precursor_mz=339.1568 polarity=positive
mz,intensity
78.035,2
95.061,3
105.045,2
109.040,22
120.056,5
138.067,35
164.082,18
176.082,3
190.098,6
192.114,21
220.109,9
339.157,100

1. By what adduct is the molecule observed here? [M+H]+
2. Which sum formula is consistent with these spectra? C17H18N6O2
3. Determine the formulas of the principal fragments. 192.114 C10H14N3O+; 190.098 C10H12N3O+; 176.082 C9H10N3O+; 164.082 C8H10N3O+; 138.067 C6H8N3O+; 120.056 C6H6N3+; 109.040 C5H5N2O+
4. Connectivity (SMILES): COc1ccnc(N2CCC(c3nc(-c4ccccn4)no3)CC2)n1
5. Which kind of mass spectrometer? Bruker timsTOF Pro 2
6. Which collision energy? 20/40/60 eV combined
7. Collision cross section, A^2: 172.8
